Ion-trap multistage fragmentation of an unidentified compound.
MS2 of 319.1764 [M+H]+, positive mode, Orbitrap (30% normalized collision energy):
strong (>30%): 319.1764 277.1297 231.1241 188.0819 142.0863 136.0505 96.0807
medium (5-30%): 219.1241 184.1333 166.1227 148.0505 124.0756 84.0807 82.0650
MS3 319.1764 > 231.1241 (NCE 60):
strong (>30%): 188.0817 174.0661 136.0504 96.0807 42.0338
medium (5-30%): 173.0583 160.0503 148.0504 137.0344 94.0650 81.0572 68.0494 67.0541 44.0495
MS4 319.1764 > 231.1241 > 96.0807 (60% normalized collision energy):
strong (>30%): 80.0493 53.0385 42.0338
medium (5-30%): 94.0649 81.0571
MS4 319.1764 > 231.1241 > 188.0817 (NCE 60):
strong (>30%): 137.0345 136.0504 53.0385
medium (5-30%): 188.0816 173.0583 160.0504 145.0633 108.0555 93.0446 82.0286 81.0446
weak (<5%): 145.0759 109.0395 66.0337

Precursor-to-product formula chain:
C16H23N4O3+ -(C4H8O2)-> C12H15N4O+ -(C6H5N3O)-> C6H10N+
C16H23N4O3+ -(C4H8O2)-> C12H15N4O+ -(C2H5N)-> C10H10N3O+
Q: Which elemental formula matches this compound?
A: C16H22N4O3
Q: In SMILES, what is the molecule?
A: CCCOCC(=O)N1CCC(n2c(=O)[nH]c3cccnc32)CC1
